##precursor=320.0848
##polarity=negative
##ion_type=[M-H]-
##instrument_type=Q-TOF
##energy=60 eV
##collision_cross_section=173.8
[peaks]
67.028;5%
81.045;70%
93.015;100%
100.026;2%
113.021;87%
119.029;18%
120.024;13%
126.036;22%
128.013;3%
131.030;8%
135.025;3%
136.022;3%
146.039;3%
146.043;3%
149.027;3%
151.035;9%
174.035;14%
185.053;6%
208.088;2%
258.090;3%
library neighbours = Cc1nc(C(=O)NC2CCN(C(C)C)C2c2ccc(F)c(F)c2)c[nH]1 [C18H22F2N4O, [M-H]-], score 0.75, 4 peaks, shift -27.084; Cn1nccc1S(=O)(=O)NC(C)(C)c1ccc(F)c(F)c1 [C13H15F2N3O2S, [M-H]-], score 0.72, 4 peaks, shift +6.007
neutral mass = 321.0925
formula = C15H13F2N3O3
groups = carboxylic acid; amide; benzene ring; pyrazole; aryl fluoride
smiles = Cn1ncc(C(=O)O)c1C(=O)NC1CC1c1cccc(F)c1F
name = rac-5-{[(1R,2S)-2-(2,3-difluorophenyl)cyclopropyl]carbamoyl}-1-methyl-1H-pyrazole-4-carboxylic acid
